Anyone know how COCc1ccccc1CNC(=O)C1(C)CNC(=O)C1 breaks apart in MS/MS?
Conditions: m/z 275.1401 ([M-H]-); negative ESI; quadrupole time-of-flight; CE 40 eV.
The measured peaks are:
m/z 96.011/77|112.041/999 <C5H6NO2->|120.053/34|141.067/90 <C6H9N2O2->|158.058/43|246.117/28.
